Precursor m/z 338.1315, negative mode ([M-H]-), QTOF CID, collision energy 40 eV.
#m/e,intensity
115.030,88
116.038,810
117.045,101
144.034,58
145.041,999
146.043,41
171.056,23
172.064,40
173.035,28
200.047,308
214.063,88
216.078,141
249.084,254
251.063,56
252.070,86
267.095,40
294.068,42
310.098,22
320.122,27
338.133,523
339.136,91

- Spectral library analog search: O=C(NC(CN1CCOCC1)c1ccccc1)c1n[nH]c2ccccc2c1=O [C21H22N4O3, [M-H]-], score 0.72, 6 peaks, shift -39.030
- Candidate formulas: C19H18FN3O2 (+1.4 ppm), C11H22FN5O4S (+3.3 ppm), C12H15F2N9O (+5.9 ppm); 48 CHNOPSFCl formulas within 10 ppm
- What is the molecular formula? C19H18FN3O2
- Note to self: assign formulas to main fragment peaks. 294.068 C16H9FN3O2-; 216.078 C11H10N3O2-; 214.063 C11H8N3O2-; 200.047 C10H6N3O2-; 145.041 C8H5N2O-; 116.038 C7H4N2-; 115.030 C7H3N2-
- Anyone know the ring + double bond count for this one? 12
- What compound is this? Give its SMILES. CCN(C(=O)c1n[nH]c2ccccc2c1=O)C(C)c1ccc(F)cc1
